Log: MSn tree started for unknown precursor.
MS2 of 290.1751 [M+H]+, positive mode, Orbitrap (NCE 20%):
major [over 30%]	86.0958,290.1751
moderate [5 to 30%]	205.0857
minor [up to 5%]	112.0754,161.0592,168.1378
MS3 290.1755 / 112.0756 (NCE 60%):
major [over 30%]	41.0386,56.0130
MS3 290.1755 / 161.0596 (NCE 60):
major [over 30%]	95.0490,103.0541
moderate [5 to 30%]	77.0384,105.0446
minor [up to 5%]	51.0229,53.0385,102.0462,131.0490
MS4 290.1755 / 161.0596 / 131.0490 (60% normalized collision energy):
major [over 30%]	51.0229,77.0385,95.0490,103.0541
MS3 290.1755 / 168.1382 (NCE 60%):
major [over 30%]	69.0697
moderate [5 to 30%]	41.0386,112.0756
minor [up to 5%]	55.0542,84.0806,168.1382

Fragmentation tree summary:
C17H24NO3+, minus C11H14O2 gives C6H10NO+
C17H24NO3+, minus C7H15NO gives C10H9O2+, minus CH2O gives C9H7O+
C17H24NO3+, minus C7H6O2 gives C10H18NO+
1. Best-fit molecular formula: C17H23NO3
2. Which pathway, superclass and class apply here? Alkaloids / Lysine alkaloids / Piperidine alkaloids
3. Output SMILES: N1(C(=O)CCCCc2ccc3c(c2)OCO3)CCCCC1
4. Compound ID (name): Tetrahydropiperine
5. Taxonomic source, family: Piperaceae
